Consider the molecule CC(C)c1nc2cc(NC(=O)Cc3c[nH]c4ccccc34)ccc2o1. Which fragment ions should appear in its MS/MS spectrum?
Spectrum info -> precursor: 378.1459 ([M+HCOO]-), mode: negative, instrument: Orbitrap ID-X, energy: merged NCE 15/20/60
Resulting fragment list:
above 30% of base peak: 175.0870 [C10H11N2O-], 332.1404 [C20H18N3O2-]
5-30%: 44.9977, 128.0500 [C9H6N-], 130.0656 [C9H8N-], 132.0324 [C7H4N2O-]
